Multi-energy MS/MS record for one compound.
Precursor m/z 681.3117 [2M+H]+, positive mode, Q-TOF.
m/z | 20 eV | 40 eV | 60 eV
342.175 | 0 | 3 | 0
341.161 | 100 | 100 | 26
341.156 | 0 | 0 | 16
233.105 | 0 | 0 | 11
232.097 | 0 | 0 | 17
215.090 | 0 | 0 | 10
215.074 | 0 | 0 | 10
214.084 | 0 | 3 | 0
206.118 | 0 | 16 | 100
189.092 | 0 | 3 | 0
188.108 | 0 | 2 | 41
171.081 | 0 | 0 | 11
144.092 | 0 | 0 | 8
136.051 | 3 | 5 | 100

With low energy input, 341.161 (C18H21N4O3+) is the prominent product ion; with high energy input, 136.051 (C6H6N3O+) is.
Fragment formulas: 341.161 C18H21N4O3+, 232.097 C13H14NO3+, 206.118 C12H16NO2+, 188.108 C12H14NO+, 171.081 C12H11O+, 136.051 C6H6N3O+. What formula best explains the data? C18H20N4O3. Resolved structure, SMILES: Cc1nnccc1NC(=O)N1CCC(c2ccccc2C(=O)O)CC1.
